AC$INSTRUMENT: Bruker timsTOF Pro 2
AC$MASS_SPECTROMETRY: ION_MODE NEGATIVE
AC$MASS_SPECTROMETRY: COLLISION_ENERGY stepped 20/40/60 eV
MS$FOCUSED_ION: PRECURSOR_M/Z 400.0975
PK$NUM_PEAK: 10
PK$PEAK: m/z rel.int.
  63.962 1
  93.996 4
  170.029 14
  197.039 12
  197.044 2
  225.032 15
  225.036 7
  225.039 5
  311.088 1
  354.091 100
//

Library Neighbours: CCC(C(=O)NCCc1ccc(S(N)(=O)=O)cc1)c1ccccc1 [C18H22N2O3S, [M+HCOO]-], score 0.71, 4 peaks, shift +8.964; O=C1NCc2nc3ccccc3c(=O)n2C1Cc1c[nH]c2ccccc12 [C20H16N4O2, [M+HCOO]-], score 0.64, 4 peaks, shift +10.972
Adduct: [M+HCOO]-
Formula: C18H17N3O3S
Groups: amide, sulfonamide, benzene ring, pyridine
Smiles: CNS(=O)(=O)c1cccc(CNC(=O)c2ccc3ccccc3n2)c1
Name: N-{[3-(methylsulfamoyl)phenyl]methyl}quinoline-2-carboxamide
